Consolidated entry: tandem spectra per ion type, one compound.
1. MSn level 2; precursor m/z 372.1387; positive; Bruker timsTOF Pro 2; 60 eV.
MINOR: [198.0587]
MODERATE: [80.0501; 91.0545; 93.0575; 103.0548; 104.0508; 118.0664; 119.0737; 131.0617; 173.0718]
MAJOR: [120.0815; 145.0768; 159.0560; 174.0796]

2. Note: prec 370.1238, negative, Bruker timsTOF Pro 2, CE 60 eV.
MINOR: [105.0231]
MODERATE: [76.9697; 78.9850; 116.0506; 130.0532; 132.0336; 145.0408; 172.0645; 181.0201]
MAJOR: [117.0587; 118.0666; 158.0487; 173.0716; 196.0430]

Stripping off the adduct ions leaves 371.1314 from 372.1387 as [M+H]+; 371.1311 from 370.1238 as [M-H]-.
Which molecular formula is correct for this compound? C19H21N3O3S. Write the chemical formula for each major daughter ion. from the [M+H]+ precursor, 174.0796 C10H10N2O+, 159.0560 C9H7N2O+, 145.0768 C9H9N2+, 120.0815 C8H10N+, 119.0737 C8H9N+. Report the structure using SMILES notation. O=S(C)(=O)Nc1ccc(C(C)Nc2ccc3nc(C4CC4)oc3c2)cc1.
